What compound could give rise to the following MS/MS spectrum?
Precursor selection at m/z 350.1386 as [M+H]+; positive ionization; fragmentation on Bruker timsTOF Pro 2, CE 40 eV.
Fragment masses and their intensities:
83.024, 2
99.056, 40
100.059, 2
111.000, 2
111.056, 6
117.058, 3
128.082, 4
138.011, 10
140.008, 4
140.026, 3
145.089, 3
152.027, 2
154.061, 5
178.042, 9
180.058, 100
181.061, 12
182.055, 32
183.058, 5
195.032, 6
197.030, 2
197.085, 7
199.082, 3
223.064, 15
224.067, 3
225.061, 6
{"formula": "C16H20ClN5O2", "smiles": "Cc1noc(CCNC(=O)NC2CCN(c3ccc(Cl)cc3)C2)n1", "name": "1-[1-(4-chlorophenyl)pyrrolidin-3-yl]-3-[2-(3-methyl-1,2,4-oxadiazol-5-yl)ethyl]urea"}
